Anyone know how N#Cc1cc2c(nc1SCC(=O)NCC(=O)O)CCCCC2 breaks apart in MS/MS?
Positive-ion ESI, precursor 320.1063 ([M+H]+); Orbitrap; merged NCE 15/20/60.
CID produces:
245.0741 = 1.00
217.0798 = 0.86
320.1065 = 0.49
144.0809 = 0.05
173.1077 = 0.04
175.0327 = 0.03
202.0563 = 0.03
156.0682 = 0.02
189.0483 = 0.02
163.0327 = 0.02
